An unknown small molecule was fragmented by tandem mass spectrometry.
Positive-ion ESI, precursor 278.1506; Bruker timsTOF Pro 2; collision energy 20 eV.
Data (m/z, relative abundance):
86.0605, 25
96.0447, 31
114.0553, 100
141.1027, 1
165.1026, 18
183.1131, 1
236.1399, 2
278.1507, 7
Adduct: [M+H]+
Write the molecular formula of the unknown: C14H19N3O3
Structure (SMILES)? CC(=O)N(C)CC(=O)N1CCC(Oc2ccncc2)C1
